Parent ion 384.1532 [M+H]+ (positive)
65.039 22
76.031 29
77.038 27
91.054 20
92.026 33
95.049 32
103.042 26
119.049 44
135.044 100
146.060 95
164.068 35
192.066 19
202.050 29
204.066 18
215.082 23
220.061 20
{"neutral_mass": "383.1457", "formula": "C18H20F3N3O3", "smiles": "COc1ccc(-c2ocnc2C(=O)NCC2CCN(CC(F)(F)F)C2)cc1", "name": "5-(4-methoxyphenyl)-N-{[1-(2,2,2-trifluoroethyl)pyrrolidin-3-yl]methyl}-1,3-oxazole-4-carboxamide", "instrument": "Orbitrap ID-X, MSn scans merged into one pseudo-MS2", "collision_energy": "merged NCE 20/30/40/60"}
